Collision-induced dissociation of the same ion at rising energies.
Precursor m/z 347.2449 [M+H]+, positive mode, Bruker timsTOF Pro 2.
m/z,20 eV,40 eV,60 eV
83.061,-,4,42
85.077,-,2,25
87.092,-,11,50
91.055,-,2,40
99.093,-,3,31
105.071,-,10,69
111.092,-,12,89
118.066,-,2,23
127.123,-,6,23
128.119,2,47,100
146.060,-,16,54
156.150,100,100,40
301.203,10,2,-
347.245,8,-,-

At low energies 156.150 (C8H18N3+) dominates the spectrum; 128.119 (C6H14N3+) does so at high energies.
FRAGMENTS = 301.203 C17H25N4O+, 156.150 C8H18N3+, 146.060 C9H8NO+, 128.119 C6H14N3+, 127.123 C7H15N2+, 118.066 C8H8N+, 111.092 C6H11N2+, 105.071 C8H9+
FORMULA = C19H30N4O2
SMILES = CCOCc1ccccc1CNC(=O)N1CCN(C2CCNC2)CC1
NAME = N-{[2-(ethoxymethyl)phenyl]methyl}-4-(pyrrolidin-3-yl)piperazine-1-carboxamide
